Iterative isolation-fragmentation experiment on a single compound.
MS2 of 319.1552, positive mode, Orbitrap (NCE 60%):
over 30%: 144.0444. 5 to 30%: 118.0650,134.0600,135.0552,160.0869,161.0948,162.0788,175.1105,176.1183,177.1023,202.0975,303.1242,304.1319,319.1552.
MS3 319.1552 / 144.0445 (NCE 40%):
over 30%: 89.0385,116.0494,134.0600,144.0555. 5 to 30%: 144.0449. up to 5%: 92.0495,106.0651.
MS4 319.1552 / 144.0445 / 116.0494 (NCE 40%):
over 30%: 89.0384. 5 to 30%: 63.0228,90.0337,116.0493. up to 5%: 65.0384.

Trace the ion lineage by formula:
C19H19N4O+, minus C10H13N3 gives C9H6NO+, minus CO gives C8H6N+
adduct	[M+H]+
formula	C19H18N4O
smiles	c1(NC(=O)c2cccc3[nH]ccc23)ccc2nc(C(C)C)[nH]c2c1
name	EiM08-38465
